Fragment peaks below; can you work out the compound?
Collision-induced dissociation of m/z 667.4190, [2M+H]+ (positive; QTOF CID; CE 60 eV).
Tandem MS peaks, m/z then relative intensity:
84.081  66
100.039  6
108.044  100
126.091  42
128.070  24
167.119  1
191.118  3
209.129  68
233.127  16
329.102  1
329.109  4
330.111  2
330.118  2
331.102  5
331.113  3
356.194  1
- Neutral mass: 333.2052
- Ion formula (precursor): C36H55N6O6+
- Main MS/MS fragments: 209.129 C11H17N2O2+, 108.044 C6H6NO+, 84.081 C5H10N+
- Fragment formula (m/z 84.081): C5H10N+
- Any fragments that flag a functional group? 84.081 = tetrahydropyridinium (piperidine type)
- Composition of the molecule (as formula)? C18H27N3O3
- Double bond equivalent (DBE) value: 7
- functional_groups: amide, methoxy, piperidine, pyrrolidine
- Which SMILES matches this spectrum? Cn1c(C(=O)N2CCC(OC)C2)ccc1C1CCCCN1C(C)=O
